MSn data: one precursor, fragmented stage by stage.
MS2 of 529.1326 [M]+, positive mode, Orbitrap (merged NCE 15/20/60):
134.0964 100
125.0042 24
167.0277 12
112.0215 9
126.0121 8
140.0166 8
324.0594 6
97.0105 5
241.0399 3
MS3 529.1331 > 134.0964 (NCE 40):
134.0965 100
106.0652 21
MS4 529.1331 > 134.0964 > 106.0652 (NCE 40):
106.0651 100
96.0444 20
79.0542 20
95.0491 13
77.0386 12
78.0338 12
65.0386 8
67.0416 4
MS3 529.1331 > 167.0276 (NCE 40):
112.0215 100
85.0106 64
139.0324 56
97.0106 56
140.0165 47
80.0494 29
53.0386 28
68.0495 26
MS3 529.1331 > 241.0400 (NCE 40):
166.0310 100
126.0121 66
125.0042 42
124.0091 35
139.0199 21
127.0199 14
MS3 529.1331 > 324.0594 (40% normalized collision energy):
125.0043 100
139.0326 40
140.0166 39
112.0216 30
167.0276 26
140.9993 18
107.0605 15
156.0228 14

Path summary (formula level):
C23H25N6O5S2+ -(C14H13N5O5S2)-> C9H12N+ -(C2H4)-> C7H8N+
C23H25N6O5S2+ -(C16H18N4O4S)-> C7H7N2OS+
1. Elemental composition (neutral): C23H25N6O5S2+
2. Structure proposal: CON=C(C(=O)NC1C(=O)N2C(C(=O)O)=C(C[n+]3cccc4c3CCCC4)CSC12)c1csc(N)n1
3. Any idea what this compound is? Cefquinome
